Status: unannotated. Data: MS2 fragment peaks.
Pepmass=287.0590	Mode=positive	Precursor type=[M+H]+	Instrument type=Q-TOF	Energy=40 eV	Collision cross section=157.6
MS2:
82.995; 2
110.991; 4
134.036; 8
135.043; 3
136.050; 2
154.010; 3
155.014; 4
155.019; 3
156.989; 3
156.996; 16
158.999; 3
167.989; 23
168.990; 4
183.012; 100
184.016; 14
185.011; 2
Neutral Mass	286.0511
Precursor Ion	C12H15O6S+
Formula	C12H14O6S
Rdbe	6
Groups	ester, sulfone, methoxy, benzene ring
Smiles	COC(=O)CCS(=O)(=O)c1ccc2c(c1)OCCO2
